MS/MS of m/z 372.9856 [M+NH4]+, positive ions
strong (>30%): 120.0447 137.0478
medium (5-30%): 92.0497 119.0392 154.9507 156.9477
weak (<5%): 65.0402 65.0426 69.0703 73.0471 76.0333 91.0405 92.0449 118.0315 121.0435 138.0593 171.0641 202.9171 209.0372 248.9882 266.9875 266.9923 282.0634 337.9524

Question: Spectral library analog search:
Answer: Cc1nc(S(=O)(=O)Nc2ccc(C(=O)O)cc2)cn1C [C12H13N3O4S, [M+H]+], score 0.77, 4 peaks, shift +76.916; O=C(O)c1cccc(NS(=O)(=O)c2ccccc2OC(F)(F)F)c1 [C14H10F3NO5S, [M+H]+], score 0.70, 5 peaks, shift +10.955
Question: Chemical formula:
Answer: C13H10BrNO4S
Question: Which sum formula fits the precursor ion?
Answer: C13H14BrN2O4S+
Question: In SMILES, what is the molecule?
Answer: O=C(O)c1cccc(NS(=O)(=O)c2ccc(Br)cc2)c1
Question: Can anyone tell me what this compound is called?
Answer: 3-(4-bromobenzenesulfonamido)benzoic acid
Question: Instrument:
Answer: Bruker timsTOF Pro 2
Question: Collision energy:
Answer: stepped 20/40/60 eV
Question: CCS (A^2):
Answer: 178.2
